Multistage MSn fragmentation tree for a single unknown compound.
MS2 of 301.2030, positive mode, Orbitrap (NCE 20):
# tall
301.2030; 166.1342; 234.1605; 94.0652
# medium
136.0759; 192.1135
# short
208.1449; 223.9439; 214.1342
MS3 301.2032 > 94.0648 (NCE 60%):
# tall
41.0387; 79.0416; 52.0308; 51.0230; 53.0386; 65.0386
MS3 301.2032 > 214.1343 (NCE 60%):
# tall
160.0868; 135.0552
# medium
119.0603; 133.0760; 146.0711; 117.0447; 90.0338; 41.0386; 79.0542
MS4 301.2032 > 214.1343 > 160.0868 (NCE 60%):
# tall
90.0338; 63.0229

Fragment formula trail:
C17H25N4O+ -(C11H17N3O)-> C6H8N+
C17H25N4O+ -(C4H9NO)-> C13H16N3+ -(C4H6)-> C9H10N3+
ADDUCT	[M+H]+
FORMULA	C17H24N4O
SMILES	CC(CC(=O)N1CCC(c2ccnn2C)CC1)n1cccc1
